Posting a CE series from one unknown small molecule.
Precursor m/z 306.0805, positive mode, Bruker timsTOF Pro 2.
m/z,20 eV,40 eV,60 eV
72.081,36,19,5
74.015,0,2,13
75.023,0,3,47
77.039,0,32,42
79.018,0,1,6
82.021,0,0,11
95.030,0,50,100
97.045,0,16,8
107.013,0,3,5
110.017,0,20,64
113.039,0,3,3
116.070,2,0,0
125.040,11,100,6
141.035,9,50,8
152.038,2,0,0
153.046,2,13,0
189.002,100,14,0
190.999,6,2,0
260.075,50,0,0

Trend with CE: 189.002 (C7H6FO3S+) dominant early, 95.030 (C6H4F+) dominant late.
ADDUCT: [M+H]+
FRAGMENTS: 260.075 C11H15FNO3S+, 189.002 C7H6FO3S+, 153.046 C4H11NO3S+, 125.040 C7H6FO+, 110.017 C6H3FO+, 97.045 C6H6F+, 95.030 C6H4F+, 82.021 C5H3F+
FORMULA: C12H16FNO5S
SMILES: CCCN(CC(=O)O)S(=O)(=O)c1ccc(OC)c(F)c1
